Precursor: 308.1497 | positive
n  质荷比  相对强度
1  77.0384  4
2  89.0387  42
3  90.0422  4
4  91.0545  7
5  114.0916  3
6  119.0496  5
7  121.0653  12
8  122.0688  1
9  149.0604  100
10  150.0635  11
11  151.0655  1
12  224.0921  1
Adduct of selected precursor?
[M+H]+
State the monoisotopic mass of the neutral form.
307.1420
Candidate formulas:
C16H21NO5 (+1.5 ppm), C9H18F5N5O (-2.4 ppm), C11H22ClN5O3 (+4.3 ppm), C13H25NO5S (-9.5 ppm); 24 CHNOPSFCl formulas within 10 ppm
Determine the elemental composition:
C16H21NO5
Which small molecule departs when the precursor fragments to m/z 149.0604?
C7H13NO3
Compound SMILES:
COCc1cccc(C(=O)N(CC(=O)O)C2CCOCC2)c1
Instrument:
Bruker timsTOF Pro 2
Which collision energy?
20/40/60 eV combined
CCS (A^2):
171.0
